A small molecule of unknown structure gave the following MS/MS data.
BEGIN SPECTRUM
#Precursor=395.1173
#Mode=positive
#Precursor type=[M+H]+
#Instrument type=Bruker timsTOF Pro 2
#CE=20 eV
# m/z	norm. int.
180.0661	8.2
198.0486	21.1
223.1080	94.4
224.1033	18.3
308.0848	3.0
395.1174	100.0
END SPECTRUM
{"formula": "C19H20ClFN2O4", "smiles": "c1(F)ccc(C2CN(C(=O)c3coc(C4CCOCC4)n3)CCO2)c(Cl)c1"}
